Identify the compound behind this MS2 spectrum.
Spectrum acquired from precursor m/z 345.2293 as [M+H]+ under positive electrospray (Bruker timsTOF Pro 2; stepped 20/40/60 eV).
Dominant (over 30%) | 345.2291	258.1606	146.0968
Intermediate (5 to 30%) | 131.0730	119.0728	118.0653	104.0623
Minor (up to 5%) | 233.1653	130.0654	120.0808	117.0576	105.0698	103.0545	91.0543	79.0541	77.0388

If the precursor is [M+H]+, then M = 345.2293 - 1.0073 = 344.2220 Da.
My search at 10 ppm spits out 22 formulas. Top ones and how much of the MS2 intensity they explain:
C12H28N10S +0.3 ppm, 68%
C19H28N4O2 +2.3 ppm, 100%
C9H26F2N10O2 +3.5 ppm, 83%
C12H25FN10O +6.8 ppm, 98%
C24H28N2 -9.4 ppm, 70%
C19H28N4O2 (+2.3 ppm, RDBE 8) gives the best fit to the product ions.
Annotated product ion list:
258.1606 C15H20N3O+, loss of morpholine (C4H9NO)
146.0968 C10H12N+, loss of C9H17N3O2
131.0730 C9H9N+, loss of C10H20N3O2
130.0654 C9H8N+, loss of C10H21N3O2
119.0728 C8H9N+, loss of C11H20N3O2
118.0653 C8H8N+, loss of C11H21N3O2
105.0698 C8H9+, loss of C11H20N4O2
104.0623 C8H8+, loss of C11H21N4O2
103.0545 C8H7+, loss of C11H22N4O2
Substructure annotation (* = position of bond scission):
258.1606 *CCc1ccc(NC(C)C(=O)N(C)CCC#N)cc1
146.0968 *CCc1ccc(NC(*)C)cc1
131.0730 *Cc1ccc(NC(*)C)cc1
130.0654 *Cc1ccc(NC(*)C)cc1
Structure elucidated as CC(Nc1ccc(CCN2CCOCC2)cc1)C(=O)N(C)CCC#N; its formula is C19H28N4O2.
